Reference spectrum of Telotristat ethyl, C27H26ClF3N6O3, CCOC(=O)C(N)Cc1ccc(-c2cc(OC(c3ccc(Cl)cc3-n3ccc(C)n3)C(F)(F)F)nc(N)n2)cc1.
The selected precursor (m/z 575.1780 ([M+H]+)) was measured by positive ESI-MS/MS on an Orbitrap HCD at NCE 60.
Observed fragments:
273.0403 63
253.0341 2
238.0715 7
233.0280 4
212.0076 4
210.0119 3
206.0170 2
204.0450 100
203.0373 3
197.0448 3
169.0762 2
163.0184 5
